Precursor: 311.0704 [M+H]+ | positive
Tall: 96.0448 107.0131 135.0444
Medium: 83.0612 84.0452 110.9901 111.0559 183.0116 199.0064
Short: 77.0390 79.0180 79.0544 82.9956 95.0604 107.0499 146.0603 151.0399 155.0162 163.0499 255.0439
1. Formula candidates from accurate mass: C13H14N2O5S (+2.5 ppm), C16H10F4O2 (+4.6 ppm), C11H8F6N4 (-7.1 ppm), C13H11FN2O6 (+9.7 ppm); 77 CHNOPSFCl formulas within 10 ppm
2. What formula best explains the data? C13H14N2O5S
3. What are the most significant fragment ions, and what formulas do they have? 183.0116 C8H7O3S+, 135.0444 C8H7O2+, 107.0131 C6H3O2+, 96.0448 C5H6NO+, 83.0612 C4H7N2+
4. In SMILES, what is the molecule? Cc1ncoc1CNS(=O)(=O)c1cccc2c1OCCO2
5. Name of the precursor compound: N-[(4-methyl-1,3-oxazol-5-yl)methyl]-2,3-dihydro-1,4-benzodioxine-5-sulfonamide
6. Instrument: Bruker timsTOF Pro 2
7. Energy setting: 40 eV
8. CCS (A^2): 171.0
